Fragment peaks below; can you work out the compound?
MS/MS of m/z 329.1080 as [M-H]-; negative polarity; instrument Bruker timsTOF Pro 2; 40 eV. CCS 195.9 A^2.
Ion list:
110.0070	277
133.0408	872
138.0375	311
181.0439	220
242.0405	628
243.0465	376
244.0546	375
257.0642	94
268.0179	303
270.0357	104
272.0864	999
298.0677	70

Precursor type [M-H]-; M(neutral) = 329.1080 + 1.0073 = 330.1153 Da.
Accurate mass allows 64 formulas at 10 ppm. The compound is C16H18N4O2S (+0.7 ppm, 10 rings plus double bonds).
Diagnostic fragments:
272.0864 C14H14N3OS-, loss of C2H3NO
244.0546 C12H10N3OS-, loss of C4H7NO
242.0405 C12H8N3OS-, loss of C4H9NO
138.0375 C7H8NS-, loss of C9H9N3O2
133.0408 C7H5N2O-, loss of C9H12N2OS
Cleavage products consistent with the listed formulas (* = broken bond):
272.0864 *Nc1cccc(NC(=O)c2ccc(SCC)nc2)c1
244.0546 *Nc1cccc(NC(=O)c2ccc(S*)nc2)c1
242.0405 *Nc1cccc(NC(=O)c2ccc(S*)nc2)c1
138.0375 *c1ccc(SCC)nc1
So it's CCSc1ccc(C(=O)Nc2cccc(NC(=O)NC)c2)cn1, which fits C16H18N4O2S.
Exact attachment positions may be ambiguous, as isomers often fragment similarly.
